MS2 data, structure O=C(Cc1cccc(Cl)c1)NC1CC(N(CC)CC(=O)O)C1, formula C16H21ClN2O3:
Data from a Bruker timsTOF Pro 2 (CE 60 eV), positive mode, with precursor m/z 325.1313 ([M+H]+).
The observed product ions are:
# mass	RA	Ion
67.0426	3	C4H5N+
70.0652	24	C4H8N+
80.0492	3	C5H6N+
82.0650	15	C5H8N+
89.0385	16	C7H5+
99.0002	5
104.0494	4	C7H6N+
110.0966	2	C7H12N+
125.0157	100	C7H6Cl+
CCS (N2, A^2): 178.7
